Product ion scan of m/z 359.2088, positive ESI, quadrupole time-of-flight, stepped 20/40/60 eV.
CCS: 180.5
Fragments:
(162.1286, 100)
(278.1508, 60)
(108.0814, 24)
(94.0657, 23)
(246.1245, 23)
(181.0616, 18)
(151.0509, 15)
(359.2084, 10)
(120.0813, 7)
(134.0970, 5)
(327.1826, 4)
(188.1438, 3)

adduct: [M+H]+
neutral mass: 358.2005
precursor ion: C19H27N4O3+
fragments: 278.1508 C14H20N3O3+, 246.1245 C13H16N3O2+, 162.1286 C11H16N+, 108.0814 C7H10N+, 94.0657 C6H8N+
formula: C19H26N4O3
rdbe: 9
groups: amide; methoxy
smiles: COCCn1nc(C(=O)N2CCCCCC2c2cccn2C)ccc1=O
